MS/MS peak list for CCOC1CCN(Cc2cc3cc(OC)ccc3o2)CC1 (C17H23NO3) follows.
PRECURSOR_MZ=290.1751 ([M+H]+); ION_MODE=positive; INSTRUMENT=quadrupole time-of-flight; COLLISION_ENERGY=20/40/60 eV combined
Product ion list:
89.039 4 C7H5+
90.047 3 C7H6+
118.042 29 C8H6O+
146.037 11 C9H6O2+
161.060 100 C10H9O2+
290.175 3 C17H24NO3+
